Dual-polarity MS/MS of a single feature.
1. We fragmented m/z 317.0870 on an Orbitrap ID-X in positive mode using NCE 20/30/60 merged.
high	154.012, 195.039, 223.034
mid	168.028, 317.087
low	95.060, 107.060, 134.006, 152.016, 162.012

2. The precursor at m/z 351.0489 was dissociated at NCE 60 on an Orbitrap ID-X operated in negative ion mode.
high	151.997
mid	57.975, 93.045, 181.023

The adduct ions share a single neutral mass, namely 316.0797 from 317.0870 as [M+H]+; 316.0795 from 351.0489 as [M+Cl]-.
FORMULA	C15H13FN4OS
FRAGMENTS	from the [M+Cl]- precursor, 181.023 C8H6FN2S-, 151.997 C7H3FNS-, 93.045 C5H5N2-
SMILES	CN(CC(=O)Nc1cccnc1)c1nc2c(F)cccc2s1
